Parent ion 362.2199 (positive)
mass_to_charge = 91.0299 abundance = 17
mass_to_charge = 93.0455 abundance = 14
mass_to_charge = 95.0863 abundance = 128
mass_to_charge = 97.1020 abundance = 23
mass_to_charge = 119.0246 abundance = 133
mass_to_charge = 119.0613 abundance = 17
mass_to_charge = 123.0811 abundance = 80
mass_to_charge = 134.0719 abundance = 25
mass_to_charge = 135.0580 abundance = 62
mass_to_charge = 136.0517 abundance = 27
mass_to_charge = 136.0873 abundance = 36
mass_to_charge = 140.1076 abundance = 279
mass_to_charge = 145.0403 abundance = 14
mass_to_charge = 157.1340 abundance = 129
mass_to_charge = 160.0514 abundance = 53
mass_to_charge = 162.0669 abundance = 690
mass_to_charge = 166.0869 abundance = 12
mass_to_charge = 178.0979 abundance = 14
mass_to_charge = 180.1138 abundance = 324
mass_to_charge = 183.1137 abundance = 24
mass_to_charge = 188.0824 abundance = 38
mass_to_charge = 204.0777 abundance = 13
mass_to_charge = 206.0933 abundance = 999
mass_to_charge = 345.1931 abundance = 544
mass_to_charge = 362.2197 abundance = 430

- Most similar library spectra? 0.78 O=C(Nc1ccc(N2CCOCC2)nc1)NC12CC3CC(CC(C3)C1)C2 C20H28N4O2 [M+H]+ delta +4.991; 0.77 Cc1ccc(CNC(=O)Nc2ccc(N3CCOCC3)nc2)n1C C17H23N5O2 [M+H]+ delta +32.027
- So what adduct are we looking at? [M+H]+
- So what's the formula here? C18H27N5O3
- Can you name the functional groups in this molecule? amide, urea, pyridine, morpholine
- Which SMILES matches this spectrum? NC(=O)C1CCCCCC1NC(=O)Nc1ccc(N2CCOCC2)nc1
- Instrument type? Bruker timsTOF Pro 2
- Energy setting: stepped 20/40/60 eV
- CCS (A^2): 196.2
